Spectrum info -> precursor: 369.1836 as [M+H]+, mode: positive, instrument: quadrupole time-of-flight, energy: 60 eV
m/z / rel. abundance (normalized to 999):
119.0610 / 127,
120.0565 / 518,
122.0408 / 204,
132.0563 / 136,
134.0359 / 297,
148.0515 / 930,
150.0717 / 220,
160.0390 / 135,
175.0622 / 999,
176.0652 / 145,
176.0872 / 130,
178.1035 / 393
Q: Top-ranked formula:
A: C19H21FN6O
Q: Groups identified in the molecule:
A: amide, aniline nitrogen, benzene ring, piperidine, pyrazole, aryl fluoride
Q: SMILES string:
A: Cn1cc(-c2n[nH]cc2C(=O)NC2CCCN(c3cccc(F)c3)C2)cn1
Q: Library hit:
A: N-[1-(3-fluorophenyl)piperidin-3-yl]-1'-methyl-1H,1'H-[3,4'-bipyrazole]-4-carboxamide
